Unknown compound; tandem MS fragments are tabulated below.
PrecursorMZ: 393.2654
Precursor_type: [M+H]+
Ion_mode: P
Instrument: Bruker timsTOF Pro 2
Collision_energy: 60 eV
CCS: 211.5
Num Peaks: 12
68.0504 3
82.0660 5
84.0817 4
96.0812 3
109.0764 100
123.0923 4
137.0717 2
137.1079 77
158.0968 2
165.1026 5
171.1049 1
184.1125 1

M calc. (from [M+H]+): 393.2654 - 1.0073 = 392.2581 Da
10 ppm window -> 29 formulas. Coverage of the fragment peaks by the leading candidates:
C24H32N4O +1.3 ppm, 100%
C21H33FN4O2 -1.6 ppm, 100%
C14H30F2N10O +2.3 ppm, 100%
C22H37N2O2P -2.9 ppm, 100%
Equal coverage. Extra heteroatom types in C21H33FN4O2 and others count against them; C24H32N4O stands (+1.3 ppm, RDBE 11).
The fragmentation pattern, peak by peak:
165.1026 C9H13N2O+, loss of C15H20N2
137.1079 C8H13N2+, loss of C16H20N2O
123.0923 C7H11N2+, loss of C17H22N2O
109.0764 C6H9N2+, loss of C18H24N2O
82.0660 C5H8N+, loss of C19H25N3O
Which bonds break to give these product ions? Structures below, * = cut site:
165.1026 *C(=O)Cc1c(C)nn(CC)c1C
137.1079 *Cc1c(C)nn(CC)c1C
123.0923 *c1c(C)nn(CC)c1C
82.0660 *C1CCN(*)CC1
Pretty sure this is CCc1cccc2c(C3CCN(C(=O)Cc4c(C)nn(CC)c4C)CC3)c[nH]c12 - formula checks out as C24H32N4O.
